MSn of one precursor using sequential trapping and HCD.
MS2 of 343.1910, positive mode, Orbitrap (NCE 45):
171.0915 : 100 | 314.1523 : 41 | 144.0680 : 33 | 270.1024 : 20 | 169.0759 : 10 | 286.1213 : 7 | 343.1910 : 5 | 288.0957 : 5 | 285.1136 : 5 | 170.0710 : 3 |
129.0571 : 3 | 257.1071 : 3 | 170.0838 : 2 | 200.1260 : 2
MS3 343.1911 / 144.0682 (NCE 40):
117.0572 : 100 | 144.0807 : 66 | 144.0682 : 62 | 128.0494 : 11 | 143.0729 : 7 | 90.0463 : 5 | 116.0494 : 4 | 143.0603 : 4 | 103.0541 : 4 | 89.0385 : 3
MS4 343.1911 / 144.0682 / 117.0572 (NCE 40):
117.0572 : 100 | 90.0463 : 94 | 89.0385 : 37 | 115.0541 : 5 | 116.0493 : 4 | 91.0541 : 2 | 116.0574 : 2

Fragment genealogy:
C22H23N4+, minus C13H15N2 gives C9H8N2+, minus CHN gives C8H7N+
Precursor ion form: [M+H]+
Predicted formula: C22H22N4
Translate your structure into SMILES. N(N=c1ccc2ccccc2n1CC)=c1ccc2ccccc2n1CC
